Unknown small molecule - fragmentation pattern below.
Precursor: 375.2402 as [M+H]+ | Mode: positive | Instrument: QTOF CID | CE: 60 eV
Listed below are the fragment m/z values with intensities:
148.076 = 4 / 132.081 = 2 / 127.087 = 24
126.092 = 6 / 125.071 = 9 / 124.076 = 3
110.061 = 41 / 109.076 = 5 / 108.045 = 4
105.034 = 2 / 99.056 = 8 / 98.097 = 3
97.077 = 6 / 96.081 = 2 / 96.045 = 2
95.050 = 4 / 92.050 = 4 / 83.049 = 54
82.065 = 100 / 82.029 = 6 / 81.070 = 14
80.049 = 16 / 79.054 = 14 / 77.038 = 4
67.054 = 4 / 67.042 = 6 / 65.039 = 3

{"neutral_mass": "374.2318", "precursor_ion": "C20H31N4O3+", "fragments": "110.061 C6H8NO+, 83.049 C5H7O+, 82.065 C5H8N+", "formula": "C20H30N4O3", "rdbe": "8", "groups": "urea, piperidine", "smiles": "C1CN(C(=O)NC2C3CCCC32)CCC1Cc1nc(C2CCOCC2)no1"}
